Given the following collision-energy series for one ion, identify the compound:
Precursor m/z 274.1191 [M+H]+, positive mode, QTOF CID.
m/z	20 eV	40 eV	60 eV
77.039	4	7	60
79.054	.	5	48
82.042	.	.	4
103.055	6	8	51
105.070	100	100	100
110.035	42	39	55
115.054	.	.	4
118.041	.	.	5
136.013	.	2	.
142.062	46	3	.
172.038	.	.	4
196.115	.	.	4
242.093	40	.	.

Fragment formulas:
242.093 C13H12N3O2+, 142.062 C5H8N3O2+, 110.035 C4H4N3O+, 105.070 C8H9+, 103.055 C8H7+, 79.054 C6H7+, 77.039 C6H5+
Which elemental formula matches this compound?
C14H15N3O3
Molecular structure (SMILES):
c1(NC(=O)C(C)c2ccccc2)cn[nH]c1C(=O)OC
Name:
methyl 4-[(2S)-2-phenylpropanamido]-1H-pyrazole-3-carboxylate
